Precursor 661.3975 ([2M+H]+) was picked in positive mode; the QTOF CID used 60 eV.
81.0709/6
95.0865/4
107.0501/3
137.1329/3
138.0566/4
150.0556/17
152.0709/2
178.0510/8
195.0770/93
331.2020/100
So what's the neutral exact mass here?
330.1943
Formula:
C19H26N2O3
Which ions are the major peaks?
331.2020 C19H27N2O3+; 195.0770 C9H11N2O3+; 178.0510 C9H8NO3+; 150.0556 C8H8NO2+; 138.0566 C7H8NO2+; 137.1329 C10H17+; 95.0865 C7H11+; 81.0709 C6H9+
What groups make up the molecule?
amide, benzene ring
In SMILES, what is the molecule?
NC(=O)COc1ccc(C(=O)NC2CCC3CCCCC3C2)cc1
